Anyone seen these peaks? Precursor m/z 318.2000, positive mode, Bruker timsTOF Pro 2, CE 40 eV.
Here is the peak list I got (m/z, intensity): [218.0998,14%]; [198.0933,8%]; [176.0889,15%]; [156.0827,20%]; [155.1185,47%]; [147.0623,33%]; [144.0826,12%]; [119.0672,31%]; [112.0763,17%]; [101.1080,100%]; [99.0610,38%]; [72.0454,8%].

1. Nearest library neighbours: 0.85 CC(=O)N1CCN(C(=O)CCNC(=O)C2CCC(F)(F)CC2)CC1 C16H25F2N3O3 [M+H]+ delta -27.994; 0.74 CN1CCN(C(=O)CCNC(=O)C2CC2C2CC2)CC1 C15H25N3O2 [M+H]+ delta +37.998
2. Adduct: [M+H]+
3. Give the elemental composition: C15H25F2N3O2
4. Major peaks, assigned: 155.1185 C8H15N2O+; 101.1080 C5H13N2+; 99.0610 C6H8F+
5. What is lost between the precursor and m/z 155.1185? C7H11F2NO
6. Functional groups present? amide; tertiary amine; piperazine
7. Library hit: 3,3-difluoro-N-[3-(4-methylpiperazin-1-yl)-3-oxopropyl]cyclohexane-1-carboxamide
8. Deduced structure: FC1(F)CCCC(C(=O)NCCC(=O)N2CCN(C)CC2)C1
